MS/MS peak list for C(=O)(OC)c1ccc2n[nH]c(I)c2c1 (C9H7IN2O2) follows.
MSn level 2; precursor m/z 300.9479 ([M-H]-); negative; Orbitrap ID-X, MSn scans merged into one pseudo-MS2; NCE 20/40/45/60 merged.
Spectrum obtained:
173.035	100
126.905	84
114.022	81
300.948	52
174.043	11
87.011	11
113.015	10
115.030	8
63.011	6
141.009	6
88.007	5
86.004	4
